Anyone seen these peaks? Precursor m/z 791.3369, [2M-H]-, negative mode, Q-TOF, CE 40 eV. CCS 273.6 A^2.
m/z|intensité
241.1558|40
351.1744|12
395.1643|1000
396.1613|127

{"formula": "C19H28N2O5S", "precursor_ion": "C38H55N4O10S2-", "fragments": "395.1643 C19H27N2O5S-, 241.1558 C12H21N2O3-", "smiles": "CCC(C)C(NC(=O)C1CCN(S(=O)(=O)Cc2ccccc2)CC1)C(=O)O"}
